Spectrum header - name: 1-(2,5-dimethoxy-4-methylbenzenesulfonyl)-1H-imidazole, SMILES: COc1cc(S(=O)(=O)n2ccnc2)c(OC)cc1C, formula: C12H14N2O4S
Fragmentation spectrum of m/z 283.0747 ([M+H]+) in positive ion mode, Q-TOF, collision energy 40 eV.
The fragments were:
77.039;0.256
91.055;1.000
106.042;0.104
108.058;0.152
121.066;0.139
123.081;0.132
124.052;0.077
139.076;0.236
